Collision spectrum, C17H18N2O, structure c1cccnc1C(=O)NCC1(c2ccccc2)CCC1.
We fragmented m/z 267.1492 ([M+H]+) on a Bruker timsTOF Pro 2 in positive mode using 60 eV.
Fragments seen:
30-100% at m/z 91.054.
5-30% at m/z 65.039,78.034,115.055.
CCS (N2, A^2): 164.5
